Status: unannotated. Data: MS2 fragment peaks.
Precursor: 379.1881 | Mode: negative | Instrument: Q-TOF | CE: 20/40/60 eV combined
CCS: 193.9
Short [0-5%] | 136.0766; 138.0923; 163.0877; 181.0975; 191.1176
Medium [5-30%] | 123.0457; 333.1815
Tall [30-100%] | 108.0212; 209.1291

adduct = [M+HCOO]-
neutral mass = 334.1893
fragments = 209.1291 C11H17N2O2-; 123.0457 C7H7O2-; 108.0212 C6H4O2-
formula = C18H26N2O4
rdbe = 7
groups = amide; methoxy; benzene ring
smiles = CCNC(=O)C1(NC(=O)CCOc2ccc(OC)cc2)CCCC1
